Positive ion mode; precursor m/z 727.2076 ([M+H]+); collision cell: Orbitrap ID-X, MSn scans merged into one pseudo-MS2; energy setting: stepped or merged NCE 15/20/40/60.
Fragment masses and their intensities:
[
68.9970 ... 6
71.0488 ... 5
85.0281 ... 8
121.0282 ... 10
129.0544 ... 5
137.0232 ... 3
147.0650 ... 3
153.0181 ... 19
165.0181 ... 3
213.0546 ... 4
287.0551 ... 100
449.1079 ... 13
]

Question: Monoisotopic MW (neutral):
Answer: 726.2007
Question: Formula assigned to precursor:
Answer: C32H39O19+
Question: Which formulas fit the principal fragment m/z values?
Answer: 449.1079 C21H21O11+; 287.0551 C15H11O6+; 153.0181 C7H5O4+; 121.0282 C7H5O2+; 85.0281 C4H5O2+
Question: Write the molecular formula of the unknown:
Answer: C32H38O19
Question: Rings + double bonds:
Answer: 14
Question: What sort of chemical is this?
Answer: Phenylpropanoids and polyketides / Flavonoids
Question: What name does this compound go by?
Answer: Camelliaside B
Question: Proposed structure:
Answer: o1c(-c2ccc(O)cc2)c(OC2OC(COC3OC(C)C(O)C(O)C3O)C(O)C(O)C2OC2OCC(O)C(O)C2O)c(=O)c2c(O)cc(O)cc12
